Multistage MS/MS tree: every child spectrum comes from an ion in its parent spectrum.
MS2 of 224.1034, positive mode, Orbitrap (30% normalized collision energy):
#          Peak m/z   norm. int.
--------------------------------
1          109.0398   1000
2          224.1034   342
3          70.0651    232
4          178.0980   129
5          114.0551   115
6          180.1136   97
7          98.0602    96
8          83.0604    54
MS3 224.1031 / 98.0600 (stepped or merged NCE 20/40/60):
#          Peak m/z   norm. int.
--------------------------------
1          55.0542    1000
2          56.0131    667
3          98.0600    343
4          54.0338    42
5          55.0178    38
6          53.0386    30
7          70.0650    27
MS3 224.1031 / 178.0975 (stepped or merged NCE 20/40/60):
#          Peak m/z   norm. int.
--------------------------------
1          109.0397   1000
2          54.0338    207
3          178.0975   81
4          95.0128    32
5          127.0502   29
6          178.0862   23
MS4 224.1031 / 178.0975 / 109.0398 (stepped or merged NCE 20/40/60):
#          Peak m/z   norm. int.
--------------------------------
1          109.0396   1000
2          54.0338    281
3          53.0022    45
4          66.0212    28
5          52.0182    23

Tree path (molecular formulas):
C10H14N3O3+, minus C5H6N2O2 gives C5H8NO+
C10H14N3O3+, minus CH2O2 gives C9H12N3O+, minus C4H7N gives C5H5N2O+
Note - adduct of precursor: [M+H]+. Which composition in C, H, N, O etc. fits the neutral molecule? C10H13N3O3. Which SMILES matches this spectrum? O=C(c1ccnn1C)N1CCCC1C(=O)O.
